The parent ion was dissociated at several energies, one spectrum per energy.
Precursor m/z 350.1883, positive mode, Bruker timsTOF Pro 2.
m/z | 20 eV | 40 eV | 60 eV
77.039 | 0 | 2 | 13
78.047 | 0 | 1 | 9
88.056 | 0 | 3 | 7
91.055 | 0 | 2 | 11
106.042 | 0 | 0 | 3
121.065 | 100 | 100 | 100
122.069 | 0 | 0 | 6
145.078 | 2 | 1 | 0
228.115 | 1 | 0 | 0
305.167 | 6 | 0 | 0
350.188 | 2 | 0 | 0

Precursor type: [M+H]+. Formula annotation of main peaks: 91.055 C7H7+. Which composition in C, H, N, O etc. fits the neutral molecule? C18H24FN3O3. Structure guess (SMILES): COc1ccc(CN(C(=O)CN2CC(F)CC2C(N)=O)C2CC2)cc1. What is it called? (2S,4R)-1-({cyclopropyl[(4-methoxyphenyl)methyl]carbamoyl}methyl)-4-fluoropyrrolidine-2-carboxamide.
